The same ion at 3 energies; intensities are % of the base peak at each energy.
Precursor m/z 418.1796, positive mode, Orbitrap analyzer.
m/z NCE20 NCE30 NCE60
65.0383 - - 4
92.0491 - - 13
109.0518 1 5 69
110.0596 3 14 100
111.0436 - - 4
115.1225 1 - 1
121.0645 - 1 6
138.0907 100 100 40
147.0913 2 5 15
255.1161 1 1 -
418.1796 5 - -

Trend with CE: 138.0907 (C8H12NO+) dominant early, 110.0596 (C6H8NO+) dominant late.
1. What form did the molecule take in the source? [M+H]+
2. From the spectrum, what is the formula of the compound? C21H27N3O4S
3. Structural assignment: CCCS(=O)(=O)N1CCCc2cc(NC(=O)Nc3ccccc3OCC)ccc21
